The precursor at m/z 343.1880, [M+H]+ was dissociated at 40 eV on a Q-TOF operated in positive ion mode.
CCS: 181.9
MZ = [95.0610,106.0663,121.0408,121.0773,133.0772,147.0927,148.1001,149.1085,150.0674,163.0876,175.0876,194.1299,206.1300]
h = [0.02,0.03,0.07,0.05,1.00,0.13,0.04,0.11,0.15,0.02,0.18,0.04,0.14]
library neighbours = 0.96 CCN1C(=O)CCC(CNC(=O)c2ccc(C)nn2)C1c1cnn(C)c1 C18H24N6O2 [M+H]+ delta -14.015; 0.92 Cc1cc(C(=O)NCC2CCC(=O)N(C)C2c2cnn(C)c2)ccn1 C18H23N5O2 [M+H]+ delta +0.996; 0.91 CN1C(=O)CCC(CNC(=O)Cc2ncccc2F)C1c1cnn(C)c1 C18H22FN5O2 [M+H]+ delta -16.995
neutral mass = 342.1804
candidate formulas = C17H22N6O2 (+0.9 ppm), C17H30N2OS2 (+2.2 ppm), C14H26ClF3N4 (+2.7 ppm), C13H28ClFN4O3 (-7.8 ppm), C15H21F3N6 (+8.0 ppm); 45 CHNOPSFCl formulas within 10 ppm
formula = C17H22N6O2
fragments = 206.1300 C11H16N3O+; 175.0876 C10H11N2O+; 150.0674 C7H8N3O+; 149.1085 C9H13N2+; 147.0927 C9H11N2+; 133.0772 C8H9N2+; 121.0773 C7H9N2+; 121.0408 C6H5N2O+
groups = amide; lactam; pyrazole
name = 6-methyl-N-{[(2S,3R)-1-methyl-2-(1-methyl-1H-pyrazol-4-yl)-6-oxopiperidin-3-yl]methyl}pyridazine-3-carboxamide
smiles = Cc1ccc(C(=O)NCC2CCC(=O)N(C)C2c2cnn(C)c2)nn1
